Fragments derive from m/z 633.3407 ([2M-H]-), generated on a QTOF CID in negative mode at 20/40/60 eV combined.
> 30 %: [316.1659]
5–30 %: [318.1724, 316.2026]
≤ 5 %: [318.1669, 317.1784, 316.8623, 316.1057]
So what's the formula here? C17H23N3O3. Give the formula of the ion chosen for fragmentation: C34H45N6O6-. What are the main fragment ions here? 316.1659 C17H22N3O3-.
